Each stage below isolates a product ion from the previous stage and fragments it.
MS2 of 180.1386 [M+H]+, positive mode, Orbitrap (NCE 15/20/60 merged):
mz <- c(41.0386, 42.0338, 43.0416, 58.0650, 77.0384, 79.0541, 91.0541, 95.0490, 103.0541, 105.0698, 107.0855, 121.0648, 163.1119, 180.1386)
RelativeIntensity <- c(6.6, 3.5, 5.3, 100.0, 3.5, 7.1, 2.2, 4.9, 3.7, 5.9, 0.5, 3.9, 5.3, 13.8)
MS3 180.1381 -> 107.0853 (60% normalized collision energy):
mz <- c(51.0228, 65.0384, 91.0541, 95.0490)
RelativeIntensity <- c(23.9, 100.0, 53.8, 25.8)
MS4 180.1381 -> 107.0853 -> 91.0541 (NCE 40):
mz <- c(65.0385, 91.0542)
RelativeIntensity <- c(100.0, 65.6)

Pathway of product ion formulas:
C11H18NO+ -(C3H7NO)-> C8H11+ -(CH4)-> C7H7+
Question: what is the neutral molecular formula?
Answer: C11H17NO
Question: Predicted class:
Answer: Phenol ethers
Question: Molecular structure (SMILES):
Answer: Cc1cccc(C)c1OCC(C)N
Question: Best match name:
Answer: Mexiletine
